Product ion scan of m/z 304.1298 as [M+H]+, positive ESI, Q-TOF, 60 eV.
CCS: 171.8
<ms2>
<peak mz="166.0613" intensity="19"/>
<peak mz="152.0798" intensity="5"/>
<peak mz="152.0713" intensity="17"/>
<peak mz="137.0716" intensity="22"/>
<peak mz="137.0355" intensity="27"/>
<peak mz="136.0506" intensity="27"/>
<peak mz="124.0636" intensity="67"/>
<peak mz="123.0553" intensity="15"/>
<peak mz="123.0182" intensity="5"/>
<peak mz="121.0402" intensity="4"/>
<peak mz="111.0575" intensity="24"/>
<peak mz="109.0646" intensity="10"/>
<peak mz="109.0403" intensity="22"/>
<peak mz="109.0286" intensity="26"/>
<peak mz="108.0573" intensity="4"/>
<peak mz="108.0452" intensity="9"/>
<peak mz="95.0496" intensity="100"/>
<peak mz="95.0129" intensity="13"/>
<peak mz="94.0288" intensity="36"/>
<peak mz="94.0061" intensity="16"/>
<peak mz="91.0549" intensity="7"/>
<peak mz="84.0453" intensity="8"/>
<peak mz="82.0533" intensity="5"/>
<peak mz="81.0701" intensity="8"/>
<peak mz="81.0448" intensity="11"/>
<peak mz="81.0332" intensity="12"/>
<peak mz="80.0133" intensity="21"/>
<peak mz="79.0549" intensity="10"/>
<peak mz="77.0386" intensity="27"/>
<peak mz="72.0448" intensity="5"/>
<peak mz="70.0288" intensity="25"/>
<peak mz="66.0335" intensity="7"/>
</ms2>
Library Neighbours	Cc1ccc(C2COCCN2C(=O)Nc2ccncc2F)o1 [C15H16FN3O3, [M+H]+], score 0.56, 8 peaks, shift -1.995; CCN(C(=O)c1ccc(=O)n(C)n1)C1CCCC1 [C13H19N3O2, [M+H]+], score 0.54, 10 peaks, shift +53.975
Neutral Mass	303.1219
Candidate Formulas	C10H20F3N3O2S (-1.0 ppm), C15H17N3O4 (+2.0 ppm), C9H19F2N3O6 (-5.5 ppm), C14H20F2NO2P (+8.4 ppm); 37 CHNOPSFCl formulas within 10 ppm
Formula	C15H17N3O4
Fragments	137.0355 C6H5N2O2+; 136.0506 C6H6N3O+; 95.0496 C6H7O+; 94.0288 C5H4NO+; 77.0386 C6H5+
Smiles	Cc1ccc(C2COCCN2C(=O)c2ccc(=O)n(C)n2)o1
Name	2-methyl-6-[3-(5-methylfuran-2-yl)morpholine-4-carbonyl]-2,3-dihydropyridazin-3-one
